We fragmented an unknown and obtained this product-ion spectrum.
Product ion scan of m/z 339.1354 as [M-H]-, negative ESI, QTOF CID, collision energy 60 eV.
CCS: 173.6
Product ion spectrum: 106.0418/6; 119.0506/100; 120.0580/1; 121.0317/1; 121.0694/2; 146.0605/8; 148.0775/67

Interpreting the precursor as [M-H]- gives M = 339.1354 + 1.0073, i.e. 340.1427 Da.
Accurate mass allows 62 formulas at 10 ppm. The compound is C19H20N2O4 (+1.1 ppm, 11 rings plus double bonds).
How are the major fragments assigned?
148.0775 C9H10NO-, loss of C10H9NO3
146.0605 C9H8NO-, loss of C10H11NO3
119.0506 C8H7O-, loss of C11H12N2O3
106.0418 C7H6O-, loss of C12H13N2O3
Fragment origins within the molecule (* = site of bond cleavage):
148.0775 *N1CCc2ccc(O)cc2C1
146.0605 *N1CCc2ccc(O)cc2C1
Result: N-[(2,3-dihydro-1,4-benzodioxin-6-yl)methyl]-7-hydroxy-1,2,3,4-tetrahydroisoquinoline-2-carboxamide | C19H20N2O4 | O=C(NCc1ccc2c(c1)OCCO2)N1CCc2ccc(O)cc2C1
